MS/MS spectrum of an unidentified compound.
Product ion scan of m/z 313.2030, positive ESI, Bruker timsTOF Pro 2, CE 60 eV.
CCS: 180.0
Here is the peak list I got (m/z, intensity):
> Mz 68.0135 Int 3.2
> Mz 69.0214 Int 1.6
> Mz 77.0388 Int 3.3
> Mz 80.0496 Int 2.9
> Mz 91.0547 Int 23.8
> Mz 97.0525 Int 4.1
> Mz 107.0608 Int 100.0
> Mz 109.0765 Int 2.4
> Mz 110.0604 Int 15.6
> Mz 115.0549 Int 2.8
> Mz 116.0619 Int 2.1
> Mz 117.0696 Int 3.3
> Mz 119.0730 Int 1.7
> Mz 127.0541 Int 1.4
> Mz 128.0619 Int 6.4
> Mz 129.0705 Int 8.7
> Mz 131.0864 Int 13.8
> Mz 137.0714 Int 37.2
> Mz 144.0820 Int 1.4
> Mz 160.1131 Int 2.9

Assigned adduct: [M+H]+. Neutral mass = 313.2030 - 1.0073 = 312.1957 Da.
20 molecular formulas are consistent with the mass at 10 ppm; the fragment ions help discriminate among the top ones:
C15H25FN4O2 -1.4 ppm, 95%
C18H24N4O +2.3 ppm, 100%
C16H29N2O2P -3.0 ppm, 94%
Fragment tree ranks C18H24N4O first (+2.3 ppm, RDBE 9).
Breaking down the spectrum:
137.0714 C7H9N2O+, loss of C11H16N2
131.0864 C10H11+, loss of C8H14N4O
129.0705 C10H9+, loss of C8H16N4O
128.0619 C10H8+, loss of C8H17N4O
107.0608 C6H7N2+, loss of C12H18N2O
91.0547 C7H7+, loss of C11H18N4O; benzyl/tropylium
77.0388 C6H5+, loss of C12H20N4O; phenyl
Interpreted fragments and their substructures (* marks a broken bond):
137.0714 *Cc1n[nH]c2c1COCC2
91.0547 *C(*)c1ccccc1
77.0388 *c1ccccc1
Result: 1-[(3R,4R)-4-phenyl-1-({1H,4H,6H,7H-pyrano[4,3-c]pyrazol-3-yl}methyl)pyrrolidin-3-yl]methanamine | C18H24N4O | NCC1CN(Cc2n[nH]c3c2COCC3)CC1c1ccccc1
